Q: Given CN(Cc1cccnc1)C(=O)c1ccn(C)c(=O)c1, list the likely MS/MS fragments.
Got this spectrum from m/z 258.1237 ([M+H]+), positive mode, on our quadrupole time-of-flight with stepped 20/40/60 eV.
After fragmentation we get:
m/z       Intensity annotation
80.0496   18        C5H6N+
92.0496   22        C6H6N+
93.0573   16        C6H7N+
94.0653   12        C6H8N+
108.0447  12        C6H6NO+
109.0523  13        C6H7NO+
149.0717  13        C8H9N2O+
258.1244  100       C14H16N3O2+
CCS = 166.8
